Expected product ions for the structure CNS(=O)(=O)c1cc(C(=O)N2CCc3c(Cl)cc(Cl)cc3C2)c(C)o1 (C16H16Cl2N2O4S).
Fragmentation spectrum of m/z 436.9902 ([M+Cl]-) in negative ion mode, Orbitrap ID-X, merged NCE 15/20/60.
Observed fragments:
401.0136 (Intensität 1000)  93.9963 (Intensität 758)  64.9697 (Intensität 465)  63.9619 (Intensität 293)  436.9900 (Intensität 260)
306.0114 (Intensität 68)
